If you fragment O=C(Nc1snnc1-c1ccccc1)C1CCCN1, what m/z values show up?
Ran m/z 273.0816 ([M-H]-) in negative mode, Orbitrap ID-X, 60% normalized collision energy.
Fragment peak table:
# high (>30%)
147.014
# mid (5-30%)
216.035 [C11H8N2OS-] / 176.028 [C8H6N3S-] / 57.975 / 41.998 [CNO-]
# low (<5%)
215.028 [C11H7N2OS-]
